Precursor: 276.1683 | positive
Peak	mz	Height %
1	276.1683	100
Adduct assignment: [M+Na]+
What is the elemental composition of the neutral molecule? C13H23N3O2
Instrument: Orbitrap ID-X
CE: merged NCE 20/45/60
